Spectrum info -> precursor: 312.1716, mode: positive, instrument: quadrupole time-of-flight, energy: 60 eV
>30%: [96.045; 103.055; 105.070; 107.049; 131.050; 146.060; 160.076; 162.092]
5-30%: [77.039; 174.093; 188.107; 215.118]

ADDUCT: [M+H-H2O]+
FORMULA: C18H23N3O3
NAME: 3-(2-hydroxyphenyl)-1-{4-[(3-methyl-1,2-oxazol-5-yl)methyl]piperazin-1-yl}propan-1-one
SMILES: Cc1cc(CN2CCN(C(=O)CCc3ccccc3O)CC2)on1
